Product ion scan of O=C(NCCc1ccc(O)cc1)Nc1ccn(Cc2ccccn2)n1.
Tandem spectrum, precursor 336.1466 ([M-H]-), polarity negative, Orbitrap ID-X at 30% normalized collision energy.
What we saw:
strong (>30%): 136.076 [C8H10NO-] 41.998 [CNO-]
medium (5-30%): 119.050 [C8H7O-] 173.083 [C9H9N4-] 94.041 [C4H4N3-] 81.033 [C3H3N3-] 59.025 [CH3N2O-] 162.055 [C9H8NO2-] 179.082 [C9H11N2O2-]
weak (<5%): 67.030 [C3H3N2-] 171.067 [C9H7N4-]
